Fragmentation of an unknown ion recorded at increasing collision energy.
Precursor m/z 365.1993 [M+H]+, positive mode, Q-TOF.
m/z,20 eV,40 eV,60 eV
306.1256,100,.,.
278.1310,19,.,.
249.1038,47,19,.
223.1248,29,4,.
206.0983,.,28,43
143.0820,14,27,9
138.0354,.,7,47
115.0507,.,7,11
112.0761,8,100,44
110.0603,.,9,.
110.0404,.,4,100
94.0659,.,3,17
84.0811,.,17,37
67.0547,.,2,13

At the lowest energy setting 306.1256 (C15H17FN3O3+) is the base peak; at the highest, 110.0404 (C6H5FN+) is.
List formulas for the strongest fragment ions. 306.1256 C15H17FN3O3+; 278.1310 C14H17FN3O2+; 249.1038 C13H14FN2O2+; 223.1248 C12H16FN2O+; 206.0983 C12H13FNO+; 143.0820 C6H11N2O2+; 138.0354 C7H5FNO+; 115.0507 C4H7N2O2+. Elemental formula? C18H25FN4O3. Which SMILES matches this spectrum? CCN(C)C(=O)CNC(=O)N1CCC(C(=O)Nc2ccc(F)cc2)CC1. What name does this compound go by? N1-{[ethyl(methyl)carbamoyl]methyl}-N4-(4-fluorophenyl)piperidine-1,4-dicarboxamide.
